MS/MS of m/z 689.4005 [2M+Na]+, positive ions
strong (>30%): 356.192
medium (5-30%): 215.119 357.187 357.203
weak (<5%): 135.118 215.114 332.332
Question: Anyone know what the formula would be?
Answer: C18H27N3O3
Question: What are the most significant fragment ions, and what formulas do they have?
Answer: 215.119 C13H15N2O+
Question: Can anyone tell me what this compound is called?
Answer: N-(2,2-dimethyloxolan-3-yl)-4-(2-methoxyphenyl)piperazine-1-carboxamide
Question: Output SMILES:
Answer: COc1ccccc1N1CCN(C(=O)NC2CCOC2(C)C)CC1
Question: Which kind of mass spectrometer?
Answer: Bruker timsTOF Pro 2
Question: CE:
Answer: 60 eV
Question: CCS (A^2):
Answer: 266.6
